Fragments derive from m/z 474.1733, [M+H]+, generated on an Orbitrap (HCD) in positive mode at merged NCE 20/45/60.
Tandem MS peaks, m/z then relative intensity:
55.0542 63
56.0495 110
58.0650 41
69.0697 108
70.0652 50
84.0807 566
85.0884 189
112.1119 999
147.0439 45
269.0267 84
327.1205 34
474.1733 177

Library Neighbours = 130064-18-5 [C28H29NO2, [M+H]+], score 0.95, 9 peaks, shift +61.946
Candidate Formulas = C28H27NO4S (-0.1 ppm), C13H28F4N5O7P (-0.5 ppm), C20H25F6NO5 (+4.9 ppm); 131 CHNOPSFCl formulas within 5 ppm
Formula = C28H27NO4S
Precursor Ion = C28H28NO4S+
Class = Organic oxygen compounds > Organooxygen compounds > Carbonyl compounds
Name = raloxifene
Smiles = O=C(c1ccc(OCCN2CCCCC2)cc1)c1c(-c2ccc(O)cc2)sc2cc(O)ccc12
